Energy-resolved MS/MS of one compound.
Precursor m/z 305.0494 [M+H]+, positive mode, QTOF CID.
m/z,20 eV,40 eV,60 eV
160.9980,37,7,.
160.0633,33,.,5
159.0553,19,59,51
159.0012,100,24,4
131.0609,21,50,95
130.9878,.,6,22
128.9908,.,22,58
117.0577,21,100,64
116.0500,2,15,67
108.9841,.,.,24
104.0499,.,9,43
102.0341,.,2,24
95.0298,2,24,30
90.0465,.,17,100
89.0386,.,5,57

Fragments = 160.0633 C9H8N2O+; 159.0553 C9H7N2O+; 159.0012 C7H5ClFO+; 131.0609 C8H7N2+; 128.9908 C6H3ClF+; 117.0577 C8H7N+; 116.0500 C8H6N+; 108.9841 C6H2Cl+
Formula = C15H10ClFN2O2
Smiles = N#Cc1ccc(NC(=O)COc2ccc(F)cc2Cl)cc1
